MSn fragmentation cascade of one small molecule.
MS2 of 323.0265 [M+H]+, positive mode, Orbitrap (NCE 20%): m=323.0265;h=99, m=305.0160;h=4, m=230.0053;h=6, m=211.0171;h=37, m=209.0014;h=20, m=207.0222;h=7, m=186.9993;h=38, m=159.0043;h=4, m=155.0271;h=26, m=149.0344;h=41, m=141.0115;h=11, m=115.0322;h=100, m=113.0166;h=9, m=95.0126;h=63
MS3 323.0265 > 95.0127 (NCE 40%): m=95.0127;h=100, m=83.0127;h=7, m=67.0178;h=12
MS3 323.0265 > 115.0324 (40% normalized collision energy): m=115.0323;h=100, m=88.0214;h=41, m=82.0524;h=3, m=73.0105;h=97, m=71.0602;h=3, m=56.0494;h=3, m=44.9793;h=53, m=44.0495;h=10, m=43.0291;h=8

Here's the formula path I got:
C12H11N4O3S2+ -(C8H4N2O3S)-> C4H7N2S+
MolecularFormula: C12H10N4O3S2. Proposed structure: Cc1csc(NC(=O)CSc2nnc(-c3ccco3)o2)n1.
